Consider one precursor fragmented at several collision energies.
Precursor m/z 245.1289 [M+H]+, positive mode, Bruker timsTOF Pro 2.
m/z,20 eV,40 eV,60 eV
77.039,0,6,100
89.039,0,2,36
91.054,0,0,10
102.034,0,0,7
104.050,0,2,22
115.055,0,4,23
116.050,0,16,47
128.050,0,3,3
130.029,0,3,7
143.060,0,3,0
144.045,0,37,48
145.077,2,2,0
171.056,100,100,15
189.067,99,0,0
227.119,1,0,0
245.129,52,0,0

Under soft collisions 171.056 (C10H7N2O+) leads; under hard collisions 77.039 (C6H5+) leads.
1. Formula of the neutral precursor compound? C14H16N2O2
2. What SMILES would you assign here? c1nn(CC(C)C)c(-c2ccccc2)c1C(=O)O
3. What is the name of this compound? 1-(2-methylpropyl)-5-phenyl-1H-pyrazole-4-carboxylic acid
